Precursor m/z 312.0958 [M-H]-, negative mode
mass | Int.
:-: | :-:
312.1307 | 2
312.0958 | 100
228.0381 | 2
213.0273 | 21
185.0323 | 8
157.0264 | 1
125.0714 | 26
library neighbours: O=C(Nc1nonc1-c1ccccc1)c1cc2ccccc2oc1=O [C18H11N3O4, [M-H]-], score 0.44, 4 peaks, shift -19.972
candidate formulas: C19H17ClFN (-0.9 ppm), C13H25Cl2NOS (-1.0 ppm), C17H13F2N3O (+1.3 ppm), C14H14F3N3O2 (-2.3 ppm), C16H18ClF2NO (-4.5 ppm); 23 CHNOPSFCl formulas within 5 ppm
formula: C14H14F3N3O2
smiles: CCCCC(=O)Nc1nnc(-c2ccc(C(F)(F)F)cc2)o1
instrument: Orbitrap ID-X
collision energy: NCE 20
